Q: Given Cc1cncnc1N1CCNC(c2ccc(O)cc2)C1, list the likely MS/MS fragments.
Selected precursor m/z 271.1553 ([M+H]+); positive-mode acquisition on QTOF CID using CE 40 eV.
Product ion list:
77.039, 11 C6H5+
95.061, 10 C5H7N2+
107.049, 10 C7H7O+
109.077, 28
110.072, 26 C5H8N3+
122.071, 12 C6H8N3+
136.087, 100 C7H10N3+
228.115, 10 C13H14N3O+
CCS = 166.7
